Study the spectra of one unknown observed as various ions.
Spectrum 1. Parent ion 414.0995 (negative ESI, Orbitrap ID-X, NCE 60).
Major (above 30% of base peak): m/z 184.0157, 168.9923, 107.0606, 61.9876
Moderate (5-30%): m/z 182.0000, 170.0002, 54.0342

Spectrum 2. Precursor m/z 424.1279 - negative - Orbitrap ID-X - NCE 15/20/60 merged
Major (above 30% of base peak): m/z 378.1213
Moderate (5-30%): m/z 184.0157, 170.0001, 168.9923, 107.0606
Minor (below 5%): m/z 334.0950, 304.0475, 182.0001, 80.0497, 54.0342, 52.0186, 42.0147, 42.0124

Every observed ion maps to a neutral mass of 379.1301 from 414.0995 as [M+Cl]-; 379.1297 from 424.1279 as [M+HCOO]-.
{"formula": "C18H22ClN3O4", "smiles": "C1(C)OC(C)Cc2c(C(=O)NCc3cc(Cl)c(OC)c(OC)c3)n[nH]c21"}
